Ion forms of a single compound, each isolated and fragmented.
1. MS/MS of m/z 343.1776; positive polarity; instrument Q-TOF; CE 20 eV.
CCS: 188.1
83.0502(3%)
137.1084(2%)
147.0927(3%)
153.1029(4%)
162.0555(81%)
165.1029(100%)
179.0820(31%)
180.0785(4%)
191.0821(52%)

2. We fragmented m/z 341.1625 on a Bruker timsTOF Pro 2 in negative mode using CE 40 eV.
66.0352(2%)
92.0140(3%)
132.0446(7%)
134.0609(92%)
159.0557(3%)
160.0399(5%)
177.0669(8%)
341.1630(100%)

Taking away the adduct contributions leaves 342.1703 from 343.1776 as [M+H]+, 342.1698 from 341.1625 as [M-H]-.
FORMULA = C18H22N4O3
FRAGMENTS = from the [M-H]- precursor, 177.0669 C9H9N2O2-; 160.0399 C9H6NO2-; 134.0609 C8H8NO-; 132.0446 C8H6NO-
SMILES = Cn1cc(C2OCCC2CNC(=O)c2ccc(C3CC3)nc2O)cn1
